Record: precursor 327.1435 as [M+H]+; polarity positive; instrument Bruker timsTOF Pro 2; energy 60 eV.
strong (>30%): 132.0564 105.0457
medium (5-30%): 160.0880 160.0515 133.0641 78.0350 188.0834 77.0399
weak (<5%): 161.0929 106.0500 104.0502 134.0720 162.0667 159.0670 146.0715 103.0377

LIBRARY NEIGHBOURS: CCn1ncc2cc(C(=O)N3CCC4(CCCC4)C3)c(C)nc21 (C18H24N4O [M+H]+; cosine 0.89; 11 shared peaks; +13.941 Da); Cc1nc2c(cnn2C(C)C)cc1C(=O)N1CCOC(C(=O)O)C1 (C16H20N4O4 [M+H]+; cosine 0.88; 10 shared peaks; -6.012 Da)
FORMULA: C15H17F3N4O
FRAGMENTS: 188.0834 C10H10N3O+; 162.0667 C8H8N3O+; 160.0515 C8H6N3O+; 159.0670 C8H7N4+
GROUPS: amide, pyridine, pyrazole, trifluoromethyl
SMILES: CCn1ncc2cc(C(=O)NCC3(C(F)(F)F)CC3)c(C)nc21
